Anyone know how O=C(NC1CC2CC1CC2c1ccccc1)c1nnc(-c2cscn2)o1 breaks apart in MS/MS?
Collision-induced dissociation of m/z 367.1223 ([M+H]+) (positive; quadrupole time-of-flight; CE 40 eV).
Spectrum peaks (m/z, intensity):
LARGE, > 30 %: 154.0077 | MEDIUM, 5–30 %: 91.0545 111.0014 111.9855 126.9965 156.0038 | SMALL, ≤ 5 %: 67.0544 71.9903 83.9905 98.0063 99.9853 129.0706
Ion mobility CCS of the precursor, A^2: 192.9
